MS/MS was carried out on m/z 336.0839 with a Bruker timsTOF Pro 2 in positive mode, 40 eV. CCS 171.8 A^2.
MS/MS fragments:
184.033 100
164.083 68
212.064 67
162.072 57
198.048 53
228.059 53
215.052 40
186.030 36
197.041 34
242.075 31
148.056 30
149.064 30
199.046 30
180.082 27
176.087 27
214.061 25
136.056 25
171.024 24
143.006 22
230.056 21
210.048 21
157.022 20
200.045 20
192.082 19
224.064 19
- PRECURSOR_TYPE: [M+H]+
- Computed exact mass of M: 335.0758
- What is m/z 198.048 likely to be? C10H10ClFN+
- Lost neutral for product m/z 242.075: C2H6O2S
- What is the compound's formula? C14H19ClFNO3S
- Ring/double-bond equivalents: 5
- Groups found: tertiary amine, benzene ring, morpholine, aryl fluoride, aryl chloride
- Which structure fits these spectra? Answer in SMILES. CCS(=O)(=O)CCN1CCOC(c2ccc(F)cc2Cl)C1
